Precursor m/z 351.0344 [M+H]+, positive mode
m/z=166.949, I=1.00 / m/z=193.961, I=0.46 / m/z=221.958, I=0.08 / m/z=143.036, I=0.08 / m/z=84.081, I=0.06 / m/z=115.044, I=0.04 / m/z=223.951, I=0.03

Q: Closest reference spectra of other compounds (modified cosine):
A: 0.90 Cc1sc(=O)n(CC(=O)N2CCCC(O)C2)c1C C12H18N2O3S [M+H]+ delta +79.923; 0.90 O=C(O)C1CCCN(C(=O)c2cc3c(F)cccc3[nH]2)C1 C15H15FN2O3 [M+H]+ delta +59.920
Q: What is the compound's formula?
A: C15H15BrN2O3
Q: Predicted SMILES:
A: CC1(C(=O)O)CCN(C(=O)c2cc3ccc(Br)cc3[nH]2)C1
Q: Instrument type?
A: Bruker timsTOF Pro 2
Q: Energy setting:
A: 60 eV
Q: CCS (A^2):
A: 173.8
